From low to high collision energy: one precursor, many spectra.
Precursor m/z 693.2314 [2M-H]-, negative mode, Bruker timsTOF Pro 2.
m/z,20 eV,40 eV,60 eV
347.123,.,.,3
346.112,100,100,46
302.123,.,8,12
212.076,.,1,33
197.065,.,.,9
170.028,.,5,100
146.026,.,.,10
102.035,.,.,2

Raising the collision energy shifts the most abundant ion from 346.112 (C18H20NO4S-) to 170.028 (C7H8NO2S-).
FRAGMENTS	346.112 C18H20NO4S-, 302.123 C17H20NO2S-, 212.076 C10H14NO2S-, 170.028 C7H8NO2S-
FORMULA	C18H21NO4S
SMILES	Cc1cc(C)c(C)c(S(=O)(=O)NCc2ccc(C(=O)O)cc2)c1C
